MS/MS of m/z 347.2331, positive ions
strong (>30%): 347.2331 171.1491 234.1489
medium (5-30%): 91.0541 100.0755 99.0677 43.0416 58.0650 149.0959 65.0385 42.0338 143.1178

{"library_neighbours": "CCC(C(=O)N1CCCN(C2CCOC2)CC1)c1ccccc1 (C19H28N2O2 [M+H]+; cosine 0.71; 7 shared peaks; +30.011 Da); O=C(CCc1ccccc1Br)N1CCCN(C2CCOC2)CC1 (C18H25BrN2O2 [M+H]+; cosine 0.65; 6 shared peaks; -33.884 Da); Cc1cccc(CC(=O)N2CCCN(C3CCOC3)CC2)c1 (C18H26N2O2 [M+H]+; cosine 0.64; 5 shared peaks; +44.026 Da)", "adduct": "[M+H]+", "formula": "C20H30N2O3", "fragments": "234.1489 C14H20NO2+; 171.1491 C9H19N2O+; 91.0541 C7H7+", "smiles": "CC(C)c1ccc(OCC(=O)N2CCCN(C3CCOC3)CC2)cc1", "instrument": "Orbitrap ID-X, MSn scans merged into one pseudo-MS2", "collision_energy": "merged NCE 20/40/45/60"}
